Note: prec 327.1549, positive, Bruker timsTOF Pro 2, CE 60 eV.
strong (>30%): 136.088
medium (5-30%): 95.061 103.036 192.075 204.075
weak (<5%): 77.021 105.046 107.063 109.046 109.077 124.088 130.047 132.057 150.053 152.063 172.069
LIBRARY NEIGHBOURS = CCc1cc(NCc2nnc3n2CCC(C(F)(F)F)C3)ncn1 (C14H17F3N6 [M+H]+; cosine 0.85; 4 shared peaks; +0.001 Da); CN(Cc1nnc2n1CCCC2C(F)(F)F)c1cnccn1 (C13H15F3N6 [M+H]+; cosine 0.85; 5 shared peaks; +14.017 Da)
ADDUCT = [M+H]+
FORMULA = C14H17F3N6
RDBE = 8
SMILES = Cc1cc(NCc2nnc3n2CCC(C(F)(F)F)C3)nc(C)n1
